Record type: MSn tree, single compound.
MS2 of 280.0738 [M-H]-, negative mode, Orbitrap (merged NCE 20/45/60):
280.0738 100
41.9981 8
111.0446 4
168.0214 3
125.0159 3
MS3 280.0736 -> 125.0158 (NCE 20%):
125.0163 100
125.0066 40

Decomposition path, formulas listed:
C14H15ClNO3- -(C7H9NO3)-> C7H6Cl-
formula: C14H16ClNO3
smiles: Cc1ccc(C(=O)NC2CCC(C(=O)O)C2)cc1Cl
